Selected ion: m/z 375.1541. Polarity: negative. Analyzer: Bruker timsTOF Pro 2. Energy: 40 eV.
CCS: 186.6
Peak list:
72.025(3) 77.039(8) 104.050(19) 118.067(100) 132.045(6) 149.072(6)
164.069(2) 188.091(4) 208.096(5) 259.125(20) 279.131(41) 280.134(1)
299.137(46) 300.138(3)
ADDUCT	[M+HCOO]-
FORMULA	C16H21F3N2O2
GROUPS	alcohol, urea, benzene ring, trifluoromethyl
SMILES	O=C(NC1CCC(C(F)(F)F)CC1)NC(CO)c1ccccc1
